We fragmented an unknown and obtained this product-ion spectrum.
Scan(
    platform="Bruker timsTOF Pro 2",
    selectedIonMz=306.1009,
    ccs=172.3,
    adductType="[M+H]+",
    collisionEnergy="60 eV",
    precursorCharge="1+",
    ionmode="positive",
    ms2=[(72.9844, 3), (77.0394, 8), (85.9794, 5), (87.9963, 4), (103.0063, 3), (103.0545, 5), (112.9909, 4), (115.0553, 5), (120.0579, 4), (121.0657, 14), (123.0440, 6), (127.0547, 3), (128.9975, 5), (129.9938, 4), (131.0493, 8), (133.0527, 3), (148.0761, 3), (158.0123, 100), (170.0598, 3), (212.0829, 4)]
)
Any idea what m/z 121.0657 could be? C8H9O+
Deduce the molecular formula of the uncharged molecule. C15H16ClN3O2
Suggested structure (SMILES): CCOc1ccc2c(c1)CN(c1cn[nH]c(=O)c1Cl)CC2
